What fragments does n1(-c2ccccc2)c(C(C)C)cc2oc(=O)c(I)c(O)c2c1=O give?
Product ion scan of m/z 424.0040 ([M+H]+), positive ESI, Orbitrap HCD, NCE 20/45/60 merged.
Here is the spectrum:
large, above 30% of base peak: [198.0913 213.1148 256.0966 [C15H14NO3+] 269.1041 [C16H15NO3+]]
medium, 5-30%: [170.0601 188.1071 212.1072 223.0629 228.1019 240.0655 241.0733 254.0810 [C15H12NO3+] 297.0995 [C17H15NO4+] 424.0039 [C17H15INO4+]]
small, below 5%: [81.0335 146.0965 239.0577 268.0965 [C16H14NO3+]]
